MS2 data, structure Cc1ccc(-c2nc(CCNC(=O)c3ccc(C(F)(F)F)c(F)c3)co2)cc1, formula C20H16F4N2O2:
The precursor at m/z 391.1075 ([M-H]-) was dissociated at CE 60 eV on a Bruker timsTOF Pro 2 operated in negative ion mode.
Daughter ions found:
strong (>30%): 143.012 [C7H2F3-] 163.018 [C7H3F4-]
medium (5-30%): 92.996 131.050
weak (<5%): 116.996 123.005 [C7HF2-]
Ion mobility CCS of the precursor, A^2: 197.2
